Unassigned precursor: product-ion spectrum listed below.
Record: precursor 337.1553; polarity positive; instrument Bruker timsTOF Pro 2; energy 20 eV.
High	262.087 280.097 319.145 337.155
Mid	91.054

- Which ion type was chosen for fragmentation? [M+H]+
- Give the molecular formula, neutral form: C20H20N2O3
- SMILES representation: CC(CO)NC(=O)c1cn(Cc2ccccc2)c2ccccc2c1=O
